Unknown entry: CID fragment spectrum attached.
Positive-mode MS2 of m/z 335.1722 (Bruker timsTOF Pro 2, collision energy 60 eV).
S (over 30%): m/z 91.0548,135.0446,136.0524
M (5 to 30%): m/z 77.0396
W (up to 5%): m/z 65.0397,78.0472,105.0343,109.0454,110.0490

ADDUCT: [M+H]+
FORMULA: C16H22N4O4
SMILES: COCCn1ccc(NC(=O)NCc2cccc(OC)c2OC)n1
